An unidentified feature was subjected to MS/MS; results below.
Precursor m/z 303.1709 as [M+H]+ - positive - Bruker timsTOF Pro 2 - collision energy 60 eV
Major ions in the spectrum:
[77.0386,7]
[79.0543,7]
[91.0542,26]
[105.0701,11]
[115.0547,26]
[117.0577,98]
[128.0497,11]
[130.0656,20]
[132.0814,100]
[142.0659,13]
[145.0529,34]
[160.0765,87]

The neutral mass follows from [M+H]+ as 303.1709 - 1.0073 = 302.1636 Da.
Formula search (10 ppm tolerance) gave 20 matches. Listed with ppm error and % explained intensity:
C17H22N2O3 +1.9 ppm, 100%
C11H23N6O2P +5.3 ppm, 64%
C15H19FN6 -6.3 ppm, 72%
Unlike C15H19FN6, C17H22N2O3 can explain m/z 160.0765, namely as C10H10NO+.
The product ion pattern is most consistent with C17H22N2O3 (mass error +1.9 ppm, RDBE 8).
What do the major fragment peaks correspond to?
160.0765 C10H10NO+, loss of C7H13NO2
145.0529 C9H7NO+, loss of C8H16NO2
142.0659 C10H8N+, loss of C7H15NO3
132.0814 C9H10N+, loss of C8H13NO3
130.0656 C9H8N+, loss of C8H15NO3
117.0577 C8H7N+, loss of C9H16NO3
115.0547 C9H7+, loss of C8H16N2O3
105.0701 C8H9+, loss of C9H14N2O3
91.0542 C7H7+, loss of C10H16N2O3; benzyl/tropylium
Putative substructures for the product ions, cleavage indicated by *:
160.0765 *C1CC(=O)N(C)c2ccccc21
145.0529 *C1CC(=O)N(*)c2ccccc21
Structure: CC(NC(=O)C1CC(=O)N(C)c2ccccc21)C1CCCO1 (C17H22N2O3).
